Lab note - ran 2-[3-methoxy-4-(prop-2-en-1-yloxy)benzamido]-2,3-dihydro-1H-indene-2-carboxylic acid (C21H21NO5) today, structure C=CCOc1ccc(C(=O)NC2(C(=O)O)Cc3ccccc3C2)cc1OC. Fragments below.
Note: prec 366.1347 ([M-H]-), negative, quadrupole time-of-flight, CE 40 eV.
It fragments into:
107.0139 = 24; 115.0554 = 23; 122.0374 = 100; 130.0663 = 3; 148.0405 = 8; 148.0531 = 4; 150.0326 = 51; 159.0459 = 3; 165.0434 = 10; 176.0717 = 3; 223.0765 = 3; 264.0670 = 5; 265.0753 = 33; 279.0896 = 3; 280.0979 = 33
CCS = 200.5
